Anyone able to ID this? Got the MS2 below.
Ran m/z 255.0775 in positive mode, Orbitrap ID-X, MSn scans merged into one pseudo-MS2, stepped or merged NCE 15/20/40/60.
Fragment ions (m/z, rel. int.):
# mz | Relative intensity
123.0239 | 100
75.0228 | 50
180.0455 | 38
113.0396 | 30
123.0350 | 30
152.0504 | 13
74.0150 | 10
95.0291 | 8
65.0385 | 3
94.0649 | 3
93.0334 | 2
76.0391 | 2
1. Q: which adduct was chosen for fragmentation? [M+H]+
2. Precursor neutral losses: C2H5NO2 (glycine) to 180.0455
3. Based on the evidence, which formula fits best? C11H11FN2O4
4. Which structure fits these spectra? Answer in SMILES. O=C(O)CNC(=O)CNC(=O)c1ccc(F)cc1
